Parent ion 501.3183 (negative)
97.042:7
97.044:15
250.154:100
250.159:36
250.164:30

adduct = [2M-H]-
neutral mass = 251.1634
formula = C13H21N3O2
groups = amide, imidazole
smiles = Cn1cc(C(=O)NC2CCC(C)(C)CC2)[nH]c1=O
instrument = Bruker timsTOF Pro 2
collision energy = 40 eV
ccs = 232.4
